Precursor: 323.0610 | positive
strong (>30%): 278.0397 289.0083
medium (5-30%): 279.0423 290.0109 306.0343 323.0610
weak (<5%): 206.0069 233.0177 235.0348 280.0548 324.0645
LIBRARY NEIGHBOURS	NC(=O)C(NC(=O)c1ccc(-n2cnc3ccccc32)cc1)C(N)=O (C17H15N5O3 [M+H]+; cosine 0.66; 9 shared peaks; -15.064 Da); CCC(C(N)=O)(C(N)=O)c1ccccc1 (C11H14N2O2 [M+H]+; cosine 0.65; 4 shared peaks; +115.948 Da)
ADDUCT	[M+H]+
NEUTRAL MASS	322.0536
CANDIDATE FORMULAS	C12H19Cl2F3S (+0.2 ppm), C13H11FN4O3S (+0.4 ppm), C11H16ClF4O2P (+7.7 ppm); 97 CHNOPSFCl formulas within 10 ppm
FORMULA	C13H11FN4O3S
PRECURSOR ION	C13H12FN4O3S+
FRAGMENTS	306.0343 C13H9FN3O3S+, 289.0083 C13H6FN2O3S+, 278.0397 C12H9FN3O2S+
SMILES	c1nc(-c2ccccc2F)sc1C(=O)NC(C(N)=O)C(N)=O
NAME	2-{[2-(2-fluorophenyl)-1,3-thiazol-5-yl]formamido}propanediamide
INSTRUMENT	Bruker timsTOF Pro 2
COLLISION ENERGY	20 eV
CCS	172.8
